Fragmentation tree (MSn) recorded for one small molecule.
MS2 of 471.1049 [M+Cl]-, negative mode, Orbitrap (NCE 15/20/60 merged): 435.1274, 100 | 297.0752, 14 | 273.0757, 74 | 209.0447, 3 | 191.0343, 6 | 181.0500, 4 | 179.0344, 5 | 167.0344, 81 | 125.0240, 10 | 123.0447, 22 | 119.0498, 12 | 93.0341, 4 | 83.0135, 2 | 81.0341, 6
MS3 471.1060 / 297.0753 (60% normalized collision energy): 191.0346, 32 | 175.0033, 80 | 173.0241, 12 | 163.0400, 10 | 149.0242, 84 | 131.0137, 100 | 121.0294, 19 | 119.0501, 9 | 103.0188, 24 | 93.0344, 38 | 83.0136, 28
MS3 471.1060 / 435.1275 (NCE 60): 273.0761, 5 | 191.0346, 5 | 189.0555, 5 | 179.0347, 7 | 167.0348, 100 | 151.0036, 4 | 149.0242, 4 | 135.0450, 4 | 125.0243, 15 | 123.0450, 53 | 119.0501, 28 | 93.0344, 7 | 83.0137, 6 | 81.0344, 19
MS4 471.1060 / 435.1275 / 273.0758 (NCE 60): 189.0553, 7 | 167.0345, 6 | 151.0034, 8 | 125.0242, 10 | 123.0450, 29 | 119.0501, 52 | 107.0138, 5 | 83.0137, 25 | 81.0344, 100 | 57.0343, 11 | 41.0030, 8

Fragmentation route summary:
C21H24ClO10-, minus ClH gives C21H23O10-, minus C6H10O5 gives C15H13O5-
{"formula": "C21H24O10", "class": "Flavonoids / Flavonoid glycosides", "smiles": "O=C(CCc1ccc(O)cc1)c1c(O)cc(OC2OC(CO)C(O)C(O)C2O)cc1O", "name": "Trilobatin"}
